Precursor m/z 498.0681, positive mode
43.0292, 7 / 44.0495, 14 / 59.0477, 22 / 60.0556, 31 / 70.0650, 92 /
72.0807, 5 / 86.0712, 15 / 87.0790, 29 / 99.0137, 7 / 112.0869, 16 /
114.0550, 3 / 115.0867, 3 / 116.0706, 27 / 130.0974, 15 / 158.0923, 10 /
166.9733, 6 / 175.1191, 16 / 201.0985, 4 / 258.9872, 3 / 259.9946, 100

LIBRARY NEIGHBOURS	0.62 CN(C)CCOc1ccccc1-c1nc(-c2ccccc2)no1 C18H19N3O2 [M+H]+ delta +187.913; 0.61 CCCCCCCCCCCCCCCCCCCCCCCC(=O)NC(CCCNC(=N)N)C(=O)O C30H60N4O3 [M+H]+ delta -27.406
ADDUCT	[M+H]+
FORMULA	C17H19N7O5S3
SMILES	NC(N)=NCCCC(NC(=O)c1sccc1NS(=O)(=O)c1cccc2nsnc12)C(=O)O
INSTRUMENT	Orbitrap ID-X
COLLISION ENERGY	60% (normalized)
